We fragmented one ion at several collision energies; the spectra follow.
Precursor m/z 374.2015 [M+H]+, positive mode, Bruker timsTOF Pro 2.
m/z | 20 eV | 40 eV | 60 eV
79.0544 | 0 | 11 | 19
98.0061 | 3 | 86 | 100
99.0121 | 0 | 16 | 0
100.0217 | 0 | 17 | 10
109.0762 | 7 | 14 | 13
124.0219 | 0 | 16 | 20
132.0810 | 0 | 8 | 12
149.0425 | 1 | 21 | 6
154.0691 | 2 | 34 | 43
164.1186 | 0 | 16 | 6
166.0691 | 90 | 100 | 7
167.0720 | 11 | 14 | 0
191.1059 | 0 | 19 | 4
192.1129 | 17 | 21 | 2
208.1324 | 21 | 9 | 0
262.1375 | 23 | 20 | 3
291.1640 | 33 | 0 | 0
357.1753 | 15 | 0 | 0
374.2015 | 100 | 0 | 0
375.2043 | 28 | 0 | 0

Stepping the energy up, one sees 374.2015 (C19H28N5OS+) lose its lead to 98.0061 (C4H4NS+).
{"fragments": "357.1753 C19H25N4OS+; 291.1640 C15H23N4S+; 262.1375 C14H20N3S+; 208.1324 C10H16N4O+; 192.1129 C10H14N3O+; 191.1059 C10H13N3O+; 166.0691 C9H12NS+; 164.1186 C9H14N3+", "formula": "C19H27N5OS", "smiles": "CCn1cc(C2NC(=O)CCC2NCc2cnc(C3CCCC3)s2)cn1", "name": "(5R,6S)-5-{[(2-cyclopentyl-1,3-thiazol-5-yl)methyl]amino}-6-(1-ethyl-1H-pyrazol-4-yl)piperidin-2-one"}
